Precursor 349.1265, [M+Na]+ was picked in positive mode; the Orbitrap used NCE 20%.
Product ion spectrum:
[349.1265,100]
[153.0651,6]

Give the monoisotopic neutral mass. 326.1379. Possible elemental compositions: C17H26O2S2 (-0.4 ppm), C9H19F5N4O3 (-1.4 ppm), C17H18N4O3 (-1.9 ppm), C12H27ClN4S2 (+2.2 ppm), C16H22O7 (+2.2 ppm); 26 CHNOPSFCl formulas within 5 ppm. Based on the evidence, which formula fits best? C17H18N4O3. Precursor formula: C17H18N4NaO3+. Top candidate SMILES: CC(C)Cn1cccc(-c2nc(Cn3ccccc3=O)no2)c1=O.
